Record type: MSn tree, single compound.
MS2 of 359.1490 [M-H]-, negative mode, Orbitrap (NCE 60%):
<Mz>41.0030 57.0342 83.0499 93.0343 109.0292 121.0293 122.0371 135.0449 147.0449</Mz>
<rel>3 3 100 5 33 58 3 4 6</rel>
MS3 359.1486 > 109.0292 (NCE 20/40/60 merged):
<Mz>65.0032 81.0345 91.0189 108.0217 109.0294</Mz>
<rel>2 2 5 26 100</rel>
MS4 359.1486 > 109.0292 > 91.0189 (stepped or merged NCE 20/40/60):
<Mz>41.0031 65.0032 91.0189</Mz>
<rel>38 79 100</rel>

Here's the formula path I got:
C20H23O6- -(C14H18O4)-> C6H5O2- -(H2O)-> C6H3O-
Anyone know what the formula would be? C20H24O6
Which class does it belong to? Linear diarylheptanoids
Q: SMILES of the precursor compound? COC(CCC(=O)CCc1ccc(O)c(O)c1)Cc1ccc(O)c(O)c1
